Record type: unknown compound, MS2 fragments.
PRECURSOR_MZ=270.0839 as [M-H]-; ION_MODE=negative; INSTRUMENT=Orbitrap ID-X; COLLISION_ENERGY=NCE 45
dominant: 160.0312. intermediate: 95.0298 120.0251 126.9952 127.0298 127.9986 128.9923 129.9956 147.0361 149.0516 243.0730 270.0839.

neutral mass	271.0921
fragments	160.0312 C8H3FN3-, 149.0516 C8H6FN2-, 147.0361 C8H4FN2-, 127.0298 C8H3N2-, 95.0298 C6H4F-
formula	C15H11F2N3
rdbe	11
groups	aniline nitrogen, benzene ring, pyrimidine, aryl fluoride
smiles	Fc1ccc(CNc2ncnc3ccc(F)cc23)cc1
name	Spautin-1
